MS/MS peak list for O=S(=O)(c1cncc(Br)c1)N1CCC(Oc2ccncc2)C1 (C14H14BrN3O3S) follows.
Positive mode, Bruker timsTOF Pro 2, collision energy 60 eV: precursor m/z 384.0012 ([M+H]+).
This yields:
75.0113 2 <C5HN+>; 76.0189 5 <C5H2N+>; 96.0449 100 <C5H6NO+>; 105.9286 4; 155.9451 97 <C5H3BrN+>
